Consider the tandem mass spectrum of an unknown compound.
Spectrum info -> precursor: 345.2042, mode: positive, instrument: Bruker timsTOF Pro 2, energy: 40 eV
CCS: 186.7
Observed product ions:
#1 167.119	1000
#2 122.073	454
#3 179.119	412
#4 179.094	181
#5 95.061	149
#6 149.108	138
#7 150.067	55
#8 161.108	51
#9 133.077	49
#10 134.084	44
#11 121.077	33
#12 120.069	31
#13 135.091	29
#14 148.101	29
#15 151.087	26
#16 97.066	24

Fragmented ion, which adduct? [M+H]+. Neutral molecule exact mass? 344.1961. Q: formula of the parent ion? C17H25N6O2+. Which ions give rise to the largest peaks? 179.119 C10H15N2O+, 167.119 C9H15N2O+, 122.073 C6H8N3+. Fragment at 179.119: C10H15N2O+. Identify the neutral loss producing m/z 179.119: C7H10N4O. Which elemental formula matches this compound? C17H24N6O2. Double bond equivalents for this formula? 9. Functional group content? amide; aniline nitrogen; imidazole; pyrimidine. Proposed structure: CNc1nc(C)cc(C(=O)NCC2CCCOC2c2nccn2C)n1.
